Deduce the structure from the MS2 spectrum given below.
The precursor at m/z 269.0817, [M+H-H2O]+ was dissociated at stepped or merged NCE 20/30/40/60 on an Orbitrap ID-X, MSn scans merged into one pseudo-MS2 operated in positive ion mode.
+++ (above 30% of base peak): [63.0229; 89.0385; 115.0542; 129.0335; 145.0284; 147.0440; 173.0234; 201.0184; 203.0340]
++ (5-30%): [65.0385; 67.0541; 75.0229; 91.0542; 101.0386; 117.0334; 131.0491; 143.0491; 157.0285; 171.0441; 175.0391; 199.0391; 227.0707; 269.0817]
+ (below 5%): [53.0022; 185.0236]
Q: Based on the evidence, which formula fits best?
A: C16H14O5
Q: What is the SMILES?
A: CC1(C)OC1COc1c2occc2cc2ccc(=O)oc12
Q: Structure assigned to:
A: Heraclenin
Q: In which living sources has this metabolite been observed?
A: Prangos uloptera, Ammi majus and 16 more
